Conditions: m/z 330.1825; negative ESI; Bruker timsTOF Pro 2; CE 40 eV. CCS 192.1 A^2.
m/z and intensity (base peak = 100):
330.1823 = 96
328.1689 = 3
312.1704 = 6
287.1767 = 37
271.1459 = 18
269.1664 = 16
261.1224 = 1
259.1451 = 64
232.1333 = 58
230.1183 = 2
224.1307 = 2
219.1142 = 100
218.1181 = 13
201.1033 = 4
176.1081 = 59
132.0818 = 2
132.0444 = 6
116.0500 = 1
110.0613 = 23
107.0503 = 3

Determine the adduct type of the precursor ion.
[M-H]-
Give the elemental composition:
C18H25N3O3
Q: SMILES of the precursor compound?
Cc1cc(C(=O)NC2CCC(=O)NC2C)ccc1N1CCOCC1
